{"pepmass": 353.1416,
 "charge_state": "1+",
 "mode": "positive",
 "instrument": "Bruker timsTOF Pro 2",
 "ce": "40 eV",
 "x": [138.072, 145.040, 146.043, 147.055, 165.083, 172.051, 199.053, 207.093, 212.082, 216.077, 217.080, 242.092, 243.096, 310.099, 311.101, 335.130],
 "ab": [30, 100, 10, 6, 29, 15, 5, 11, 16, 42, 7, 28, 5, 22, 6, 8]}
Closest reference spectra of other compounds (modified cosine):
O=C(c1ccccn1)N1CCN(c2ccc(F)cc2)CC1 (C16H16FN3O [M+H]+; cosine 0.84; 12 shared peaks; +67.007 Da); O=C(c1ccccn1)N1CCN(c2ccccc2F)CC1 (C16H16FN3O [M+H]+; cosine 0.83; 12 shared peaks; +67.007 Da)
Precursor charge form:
[M+H]+
So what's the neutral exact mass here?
352.1336
Which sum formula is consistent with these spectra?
C19H17FN4O2
Fragment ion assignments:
216.077 C11H10N3O2+, 145.040 C8H5N2O+, 138.072 C8H9FN+
In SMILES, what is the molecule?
O=C(c1nc2ccccc2c(=O)[nH]1)N1CCN(c2ccccc2F)CC1
